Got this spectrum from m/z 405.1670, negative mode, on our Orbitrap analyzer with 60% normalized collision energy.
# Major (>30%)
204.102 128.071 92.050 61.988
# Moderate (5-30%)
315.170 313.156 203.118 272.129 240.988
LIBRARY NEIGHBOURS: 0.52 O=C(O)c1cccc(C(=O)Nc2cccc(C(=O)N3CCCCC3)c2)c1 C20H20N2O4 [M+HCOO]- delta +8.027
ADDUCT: [M+HCOO]-
CANDIDATE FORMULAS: C19H30ClFOS (-0.5 ppm), C15H20F4N6 (+0.7 ppm), C19H24N2O5 (+0.8 ppm), C11H28N4O7S (+2.6 ppm), C12H22ClFN10 (-3.7 ppm); 34 CHNOPSFCl formulas within 5 ppm
FORMULA: C19H24N2O5
SMILES: O=C(O)C1CCN(C(=O)c2ccc(NC(=O)C3CCCOC3)cc2)CC1
